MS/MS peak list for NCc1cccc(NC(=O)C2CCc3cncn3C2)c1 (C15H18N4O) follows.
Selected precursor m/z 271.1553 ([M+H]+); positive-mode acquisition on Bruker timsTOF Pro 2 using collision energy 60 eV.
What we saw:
Ion m/z = 77.040,81.046,91.055,92.051,94.066,105.034,106.066,115.055,119.062,121.077,143.073,154.066,156.082,165.070,167.074,181.088
rel_int = 60,54,41,100,23,34,31,26,50,52,26,48,22,25,29,19
label = C6H5+,C4H5N2+,C7H7+,C6H6N+,C6H8N+,C7H5O+,C7H8N+,-,C7H7N2+,C7H9N2+,C10H9N+,C11H8N+,C11H10N+,-,C12H9N+,-
